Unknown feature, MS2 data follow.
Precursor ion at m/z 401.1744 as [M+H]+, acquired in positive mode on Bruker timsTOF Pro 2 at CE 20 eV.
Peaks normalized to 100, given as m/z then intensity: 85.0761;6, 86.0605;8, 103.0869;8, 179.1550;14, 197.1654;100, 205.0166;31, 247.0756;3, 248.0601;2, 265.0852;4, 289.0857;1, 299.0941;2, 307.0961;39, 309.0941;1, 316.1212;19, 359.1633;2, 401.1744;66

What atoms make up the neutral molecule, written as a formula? C21H25ClN4O2. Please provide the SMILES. CC(=O)N1CCN(C(=O)c2c[nH]nc2-c2cccc(Cl)c2)CC12CCCCC2.
